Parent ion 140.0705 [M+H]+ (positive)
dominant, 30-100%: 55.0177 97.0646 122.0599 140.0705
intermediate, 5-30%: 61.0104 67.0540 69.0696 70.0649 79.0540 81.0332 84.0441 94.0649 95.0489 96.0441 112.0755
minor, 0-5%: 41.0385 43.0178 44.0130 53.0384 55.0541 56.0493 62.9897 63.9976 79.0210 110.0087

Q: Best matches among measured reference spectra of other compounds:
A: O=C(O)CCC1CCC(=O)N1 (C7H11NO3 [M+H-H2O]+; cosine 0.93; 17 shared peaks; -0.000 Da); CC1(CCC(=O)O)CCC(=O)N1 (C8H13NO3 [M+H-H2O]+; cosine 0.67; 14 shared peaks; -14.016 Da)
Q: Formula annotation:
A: C7H9NO2
Q: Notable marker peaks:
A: 70.0649 = pyrrolinium (proline/pyrrolidine immonium)
Q: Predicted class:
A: Organoheterocyclic compounds > Pyrrolizidines > Pyrrolizidinones
Q: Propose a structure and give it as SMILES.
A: O=C1CCC2CCC(=O)N12
Q: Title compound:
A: Rolziracetam
Q: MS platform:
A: Orbitrap ID-X
Q: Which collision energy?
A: NCE 30%
